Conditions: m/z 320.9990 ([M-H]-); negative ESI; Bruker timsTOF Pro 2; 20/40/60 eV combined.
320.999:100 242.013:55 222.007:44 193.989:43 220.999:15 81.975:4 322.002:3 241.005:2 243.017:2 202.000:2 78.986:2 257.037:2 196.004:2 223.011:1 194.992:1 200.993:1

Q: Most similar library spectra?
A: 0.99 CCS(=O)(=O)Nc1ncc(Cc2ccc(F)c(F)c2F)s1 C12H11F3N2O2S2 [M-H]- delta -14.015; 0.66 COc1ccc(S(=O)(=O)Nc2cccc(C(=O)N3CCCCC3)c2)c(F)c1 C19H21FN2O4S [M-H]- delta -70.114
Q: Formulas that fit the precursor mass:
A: C11H9F3N2O2S2 (+1.6 ppm), C8H10F4N2O3S2 (-1.9 ppm), C8H16ClO7PS (+6.2 ppm), C10H9Cl2FN4O3 (+8.4 ppm); 102 CHNOPSFCl formulas within 10 ppm
Q: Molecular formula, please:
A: C11H9F3N2O2S2
Q: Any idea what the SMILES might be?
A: CS(=O)(=O)Nc1ncc(Cc2ccc(F)c(F)c2F)s1
Q: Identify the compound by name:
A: N-{5-[(2,3,4-trifluorophenyl)methyl]-1,3-thiazol-2-yl}methanesulfonamide
